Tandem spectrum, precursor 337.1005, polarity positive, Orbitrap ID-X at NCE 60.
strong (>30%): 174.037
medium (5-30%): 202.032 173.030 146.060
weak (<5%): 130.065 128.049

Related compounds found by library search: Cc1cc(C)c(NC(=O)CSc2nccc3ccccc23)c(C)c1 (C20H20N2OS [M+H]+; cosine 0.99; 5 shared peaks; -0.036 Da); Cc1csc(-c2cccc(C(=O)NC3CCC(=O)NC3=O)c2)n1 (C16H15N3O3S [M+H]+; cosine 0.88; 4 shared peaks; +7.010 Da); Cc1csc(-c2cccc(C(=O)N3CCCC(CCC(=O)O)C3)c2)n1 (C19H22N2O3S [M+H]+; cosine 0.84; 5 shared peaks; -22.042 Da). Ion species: [M+H]+. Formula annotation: C19H16N2O2S. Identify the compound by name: N-(4-acetylphenyl)-2-(isoquinolin-1-ylsulfanyl)acetamide. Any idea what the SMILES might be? CC(=O)c1ccc(NC(=O)CSc2nccc3ccccc23)cc1.
